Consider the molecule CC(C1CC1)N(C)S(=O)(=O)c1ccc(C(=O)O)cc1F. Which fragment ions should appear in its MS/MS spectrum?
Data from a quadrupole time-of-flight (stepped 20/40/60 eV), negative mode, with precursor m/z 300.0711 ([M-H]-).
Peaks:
#m/z | abundance
74.0155 | 3
94.0218 | 21
157.9841 | 14
162.0591 | 4
236.0750 | 3
256.0814 | 100
300.0709 | 11
Ion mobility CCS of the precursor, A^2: 170.3
